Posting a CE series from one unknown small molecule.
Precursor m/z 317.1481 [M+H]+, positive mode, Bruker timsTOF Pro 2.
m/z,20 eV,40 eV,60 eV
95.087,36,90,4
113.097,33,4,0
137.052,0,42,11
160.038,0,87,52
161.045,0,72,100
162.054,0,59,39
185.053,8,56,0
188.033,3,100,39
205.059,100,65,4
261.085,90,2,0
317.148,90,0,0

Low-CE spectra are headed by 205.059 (C8H8F3N2O+); high-CE spectra are headed by 161.045 (C7H6F3N+).
What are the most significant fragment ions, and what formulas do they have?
261.085 C11H12F3N2O2+, 205.059 C8H8F3N2O+, 188.033 C8H5F3NO+, 161.045 C7H6F3N+, 160.038 C7H5F3N+, 113.097 C7H13O+, 95.087 C7H11+
What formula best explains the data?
C15H19F3N2O2
Give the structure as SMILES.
CC1(C)CC(NC(=O)Cc2cnccc2C(F)(F)F)CCO1
